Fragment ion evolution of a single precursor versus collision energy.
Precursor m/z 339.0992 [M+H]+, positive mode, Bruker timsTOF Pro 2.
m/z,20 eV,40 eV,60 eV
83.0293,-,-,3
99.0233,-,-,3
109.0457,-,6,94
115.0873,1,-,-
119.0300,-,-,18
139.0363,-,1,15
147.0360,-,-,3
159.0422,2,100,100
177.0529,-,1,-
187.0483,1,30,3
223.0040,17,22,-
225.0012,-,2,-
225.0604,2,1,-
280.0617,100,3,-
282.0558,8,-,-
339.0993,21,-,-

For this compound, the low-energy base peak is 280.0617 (C11H13F3NO2S+) and the high-energy base peak is 159.0422 (C8H6F3+).
Question: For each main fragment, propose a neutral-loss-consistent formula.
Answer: 280.0617 C11H13F3NO2S+; 223.0040 C8H6F3O2S+; 159.0422 C8H6F3+
Question: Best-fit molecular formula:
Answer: C13H17F3N2O3S
Question: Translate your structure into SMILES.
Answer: FC(F)(F)c1cc(S(=O)(=O)N(CC)CC(=O)NC)ccc1C
